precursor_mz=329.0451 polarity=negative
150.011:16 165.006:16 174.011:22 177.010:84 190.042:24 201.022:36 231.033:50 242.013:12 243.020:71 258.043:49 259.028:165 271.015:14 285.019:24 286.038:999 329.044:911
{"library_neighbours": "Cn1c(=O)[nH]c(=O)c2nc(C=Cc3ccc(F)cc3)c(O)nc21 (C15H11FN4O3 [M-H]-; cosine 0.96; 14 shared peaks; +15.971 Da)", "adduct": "[M-H]-", "formula": "C15H11ClN4O3", "precursor_ion": "C15H10ClN4O3-", "smiles": "Cn1c(=O)[nH]c(=O)c2nc(C=Cc3cccc(Cl)c3)c(O)nc21", "instrument": "Bruker timsTOF Pro 2", "collision_energy": "40 eV", "ccs": "178.1"}
